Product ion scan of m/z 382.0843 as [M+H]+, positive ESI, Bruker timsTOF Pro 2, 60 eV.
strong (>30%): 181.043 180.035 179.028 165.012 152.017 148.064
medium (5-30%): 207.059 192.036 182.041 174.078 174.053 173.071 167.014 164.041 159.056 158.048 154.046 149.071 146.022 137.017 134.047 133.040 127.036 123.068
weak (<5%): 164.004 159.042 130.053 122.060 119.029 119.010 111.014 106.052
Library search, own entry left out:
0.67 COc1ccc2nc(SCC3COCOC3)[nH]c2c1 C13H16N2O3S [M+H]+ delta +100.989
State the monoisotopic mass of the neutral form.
381.0759
Formula:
C17H14F3N3O2S
What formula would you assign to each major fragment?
179.028 C8H7N2OS+; 165.012 C7H5N2OS+; 148.064 C8H8N2O+
Any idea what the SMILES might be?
COc1ccc2nc(SC(C)C(=O)Nc3ccc(F)c(F)c3F)[nH]c2c1
